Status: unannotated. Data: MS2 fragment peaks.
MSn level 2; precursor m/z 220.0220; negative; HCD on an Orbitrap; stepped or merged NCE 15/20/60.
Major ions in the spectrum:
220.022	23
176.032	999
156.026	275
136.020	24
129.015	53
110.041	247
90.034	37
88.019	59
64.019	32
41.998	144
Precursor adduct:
[M-H]-
Neutral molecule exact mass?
221.0300
Deduce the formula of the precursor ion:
C8H5F3NO3-
What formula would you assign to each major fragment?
176.032 C7H5F3NO-; 156.026 C7H4F2NO-; 129.015 C6H3F2O-; 88.019 C6H2N-; 41.998 CNO-
What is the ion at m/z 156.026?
C7H4F2NO-
Neutral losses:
CO2 (carbon dioxide) to 176.032
Diagnostic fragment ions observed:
41.998 = cyanate
Provide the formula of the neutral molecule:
C8H6F3NO3
Anyone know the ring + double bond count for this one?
5
Functional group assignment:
carboxylic acid, pyridine, trifluoromethyl
Tentative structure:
O=C(O)Cn1cc(C(F)(F)F)ccc1=O
